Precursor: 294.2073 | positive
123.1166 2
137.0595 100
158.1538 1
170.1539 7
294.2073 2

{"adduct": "[M+H]+", "neutral_mass": "293.1991", "candidate_formulas": "C14H28FNO4 (-0.7 ppm), C10H27N7OS (+0.8 ppm), C17H27NO3 (+3.2 ppm), C15H29F2NS (+3.9 ppm)", "formula": "C17H27NO3", "precursor_ion": "C17H28NO3+", "class": "Phenols", "groups": "amide; phenol; methoxy; benzene ring", "name": "Nordihydrocapsaicin", "smiles": "COc1cc(CNC(=O)CCCCCC(C)C)ccc1O", "main_genus": "Capsicum", "instrument": "Orbitrap ID-X", "collision_energy": "15% (normalized)"}
